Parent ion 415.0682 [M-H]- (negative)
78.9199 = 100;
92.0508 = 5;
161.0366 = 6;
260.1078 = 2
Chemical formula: C20H21BrN2O3. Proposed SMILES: O=C(Nc1cccc(C(=O)NC2CCC(O)CC2)c1)c1cccc(Br)c1. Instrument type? Bruker timsTOF Pro 2. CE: 60 eV. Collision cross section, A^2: 202.7.
